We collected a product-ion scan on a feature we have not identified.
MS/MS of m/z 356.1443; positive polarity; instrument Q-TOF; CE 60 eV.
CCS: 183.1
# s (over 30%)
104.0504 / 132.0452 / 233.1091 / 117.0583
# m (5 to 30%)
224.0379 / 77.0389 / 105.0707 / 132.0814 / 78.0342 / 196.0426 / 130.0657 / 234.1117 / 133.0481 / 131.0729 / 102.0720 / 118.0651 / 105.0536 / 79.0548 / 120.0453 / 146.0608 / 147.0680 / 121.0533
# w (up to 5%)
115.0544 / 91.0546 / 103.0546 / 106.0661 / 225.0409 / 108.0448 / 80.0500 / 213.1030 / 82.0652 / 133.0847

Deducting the [M+H]+ adduct from the precursor gives 356.1443 - 1.0073 = 355.1370 Da.
Mass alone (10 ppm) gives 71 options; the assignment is C16H22FN3O3S, error +1.2 ppm, RDBE 7.
How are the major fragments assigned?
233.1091 C13H14FN2O+, loss of C3H9NO2S
224.0379 C10H10NO3S+, loss of C6H13FN2
196.0426 C9H10NO2S+, loss of C7H13FN2O
132.0814 C6H11FNO+, loss of C10H12N2O2S
130.0657 C6H9FNO+, loss of C10H14N2O2S
117.0583 C5H8FNO+, loss of C11H15N2O2S
104.0504 C4H7FNO+, loss of C12H16N2O2S
78.0342 C5H4N+, loss of C11H19FN2O3S
77.0389 C6H5+, loss of C10H18FN3O3S; phenyl
Interpreted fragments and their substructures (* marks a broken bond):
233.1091 *c1cccc(C(=O)N2CC(F)CC2CNC)c1
224.0379 *C(=O)c1cccc(N2CCCS2(=O)=O)c1
196.0426 *c1cccc(N2CCCS2(=O)=O)c1
132.0814 *CC1CC(F)CN1C(*)=O
Confirmed: CNCC1CC(F)CN1C(=O)c1cccc(N2CCCS2(=O)=O)c1 (C16H22FN3O3S).
